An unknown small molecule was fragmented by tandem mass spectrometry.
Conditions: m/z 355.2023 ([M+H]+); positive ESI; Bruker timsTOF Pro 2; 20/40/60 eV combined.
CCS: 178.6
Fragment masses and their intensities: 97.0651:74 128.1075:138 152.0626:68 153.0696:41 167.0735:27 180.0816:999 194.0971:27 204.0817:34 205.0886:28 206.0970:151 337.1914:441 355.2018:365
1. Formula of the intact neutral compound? C21H26N2O3
2. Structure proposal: OC(CNCC1(O)CCOCC1)Cn1c2ccccc2c2ccccc21
3. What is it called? 4-({[3-(9H-carbazol-9-yl)-2-hydroxypropyl]amino}methyl)oxan-4-ol
